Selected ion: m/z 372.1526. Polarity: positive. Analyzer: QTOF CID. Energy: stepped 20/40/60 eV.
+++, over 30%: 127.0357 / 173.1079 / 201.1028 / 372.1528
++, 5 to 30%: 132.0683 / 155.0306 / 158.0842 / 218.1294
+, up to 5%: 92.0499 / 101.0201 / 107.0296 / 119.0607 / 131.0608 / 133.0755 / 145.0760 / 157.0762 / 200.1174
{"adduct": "[M+H]+", "candidate_formulas": "C12H26FN5O3S2 (-2.1 ppm), C20H19F2N3O2 (+2.1 ppm), C13H22N7O4P (-4.8 ppm), C15H19F6N3O (+5.6 ppm), C18H27FNO2PS (-8.3 ppm); 82 CHNOPSFCl formulas within 10 ppm", "formula": "C20H19F2N3O2", "smiles": "CC(C)(Cc1nc2ccccc2[nH]1)C(=O)NC1COc2cc(F)cc(F)c21", "name": "3-(1H-1,3-benzodiazol-2-yl)-N-(4,6-difluoro-2,3-dihydro-1-benzofuran-3-yl)-2,2-dimethylpropanamide"}
